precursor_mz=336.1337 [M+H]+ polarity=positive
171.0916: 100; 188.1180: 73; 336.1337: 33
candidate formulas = C16H21ClF3NO (+0.1 ppm), C19H17N3O3 (-1.7 ppm), C19H20ClF2N (+3.6 ppm); 28 CHNOPSFCl formulas within 5 ppm
formula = C19H17N3O3
fragments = 188.1180 C11H14N3+, 171.0916 C11H11N2+
smiles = CC(NC(=O)c1ccccc1C(=O)O)c1ccc(-n2ccnc2)cc1
instrument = Orbitrap ID-X
collision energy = NCE 30
